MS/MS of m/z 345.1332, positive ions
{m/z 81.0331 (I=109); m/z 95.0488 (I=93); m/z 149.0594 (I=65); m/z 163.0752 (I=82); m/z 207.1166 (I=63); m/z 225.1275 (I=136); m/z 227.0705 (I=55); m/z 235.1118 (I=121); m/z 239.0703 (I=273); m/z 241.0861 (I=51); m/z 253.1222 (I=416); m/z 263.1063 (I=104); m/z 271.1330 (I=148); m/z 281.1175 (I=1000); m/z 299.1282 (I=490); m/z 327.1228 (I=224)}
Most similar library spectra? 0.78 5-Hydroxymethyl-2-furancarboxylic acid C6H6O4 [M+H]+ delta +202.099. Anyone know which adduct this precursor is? [M+H]+. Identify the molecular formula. C19H20O6. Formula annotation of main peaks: 327.1228 C19H19O5+; 299.1282 C18H19O4+; 281.1175 C18H17O3+; 253.1222 C17H17O2+; 239.0703 C15H11O3+. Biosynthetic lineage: Terpenoids; Diterpenoids; Colensane and Clerodane diterpenoids. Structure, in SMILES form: CC1C(O)C2OC(=O)C3=C2C(CCC3)C12CC(c1ccoc1)OC2=O. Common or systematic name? Teucrin A. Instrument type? Orbitrap ID-X. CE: 30% (normalized).
